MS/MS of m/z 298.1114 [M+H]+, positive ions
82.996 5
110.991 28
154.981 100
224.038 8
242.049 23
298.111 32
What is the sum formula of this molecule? C14H19NO4S. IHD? 6. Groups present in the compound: carboxylic acid, amide, pyrrolidine, thiophene. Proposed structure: CC(C)COC1CCN(C(=O)c2ccc(C(=O)O)s2)C1. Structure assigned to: 5-[3-(2-methylpropoxy)pyrrolidine-1-carbonyl]thiophene-2-carboxylic acid. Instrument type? Bruker timsTOF Pro 2. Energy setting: 20/40/60 eV combined. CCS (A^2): 171.3.
